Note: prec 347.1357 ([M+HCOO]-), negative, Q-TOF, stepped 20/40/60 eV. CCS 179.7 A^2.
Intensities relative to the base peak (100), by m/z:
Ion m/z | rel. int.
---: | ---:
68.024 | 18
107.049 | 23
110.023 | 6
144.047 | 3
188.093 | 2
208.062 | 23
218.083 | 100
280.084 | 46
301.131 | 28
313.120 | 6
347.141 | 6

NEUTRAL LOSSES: CH2O2 (formic acid from the adduct) to 301.131
FORMULA: C15H18N4O3
SMILES: O=C(c1ccoc1C1CC1)N1CCC(O)(Cn2ccnn2)C1
NAME: 1-(2-cyclopropylfuran-3-carbonyl)-3-[(1H-1,2,3-triazol-1-yl)methyl]pyrrolidin-3-ol
